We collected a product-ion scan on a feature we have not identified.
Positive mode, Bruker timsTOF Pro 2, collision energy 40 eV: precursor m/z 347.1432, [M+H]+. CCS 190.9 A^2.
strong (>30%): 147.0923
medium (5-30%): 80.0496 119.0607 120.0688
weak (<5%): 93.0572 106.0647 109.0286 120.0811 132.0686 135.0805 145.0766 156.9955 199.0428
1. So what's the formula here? C18H22N2O3S
2. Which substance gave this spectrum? 4-[1-(4-propoxybenzenesulfonyl)pyrrolidin-2-yl]pyridine
3. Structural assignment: CCCOc1ccc(S(=O)(=O)N2CCCC2c2ccncc2)cc1
